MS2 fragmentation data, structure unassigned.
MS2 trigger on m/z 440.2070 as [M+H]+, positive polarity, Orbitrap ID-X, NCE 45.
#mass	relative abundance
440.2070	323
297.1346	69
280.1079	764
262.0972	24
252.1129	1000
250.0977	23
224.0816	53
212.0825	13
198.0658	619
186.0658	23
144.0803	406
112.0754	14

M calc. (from [M+H]+): 440.2070 - 1.0073 = 439.1997 Da
Accurate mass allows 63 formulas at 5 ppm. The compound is C26H25N5O2 (-2.5 ppm, 17 rings plus double bonds).
Here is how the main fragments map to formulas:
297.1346 C16H17N4O2+, loss of C10H9N
280.1079 C16H14N3O2+, loss of C10H12N2
252.1129 C15H14N3O+, loss of C11H12N2O
224.0816 C13H10N3O+, loss of C13H16N2O
198.0658 C11H8N3O+, loss of C15H18N2O
144.0803 C10H10N+, loss of C16H16N4O2
Annotation: O=C(NCCc1c[nH]c2ccccc12)C1CCN(c2ncnc3c2oc2ccccc23)CC1, C26H25N5O2
